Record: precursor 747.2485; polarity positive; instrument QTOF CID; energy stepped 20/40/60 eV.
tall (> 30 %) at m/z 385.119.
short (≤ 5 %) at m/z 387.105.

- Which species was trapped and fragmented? [2M+Na]+
- Provide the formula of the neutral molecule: C18H22N2O4S
- Deduce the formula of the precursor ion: C36H44N4NaO8S2+
